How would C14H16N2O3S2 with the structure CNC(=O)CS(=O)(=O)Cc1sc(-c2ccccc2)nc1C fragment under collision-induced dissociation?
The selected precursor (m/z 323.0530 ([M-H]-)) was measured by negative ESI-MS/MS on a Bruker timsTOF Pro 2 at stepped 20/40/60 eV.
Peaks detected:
+++, 30-100%: 135.000
++, 5-30%: 63.963, 78.986, 84.046, 93.997, 136.007, 174.038, 323.052
